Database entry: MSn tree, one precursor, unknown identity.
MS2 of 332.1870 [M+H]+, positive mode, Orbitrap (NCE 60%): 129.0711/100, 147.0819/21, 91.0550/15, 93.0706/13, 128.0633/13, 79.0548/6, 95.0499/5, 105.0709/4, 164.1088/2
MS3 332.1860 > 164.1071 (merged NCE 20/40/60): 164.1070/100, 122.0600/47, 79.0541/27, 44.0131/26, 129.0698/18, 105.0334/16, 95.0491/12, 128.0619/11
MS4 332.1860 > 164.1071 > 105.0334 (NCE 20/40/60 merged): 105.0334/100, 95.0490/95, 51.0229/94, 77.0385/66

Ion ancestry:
C19H26NO4+ -(C9H12O3)-> C10H14NO+ -(C3H9N)-> C7H5O+
Question: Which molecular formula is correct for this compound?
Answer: C19H25NO4
Question: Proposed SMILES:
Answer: CC(C)c1ccccc1C(=O)NC1CCOC2(C1)CC(C(=O)O)C2
Question: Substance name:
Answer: 8-[2-(propan-2-yl)benzamido]-5-oxaspiro[3.5]nonane-2-carboxylic acid
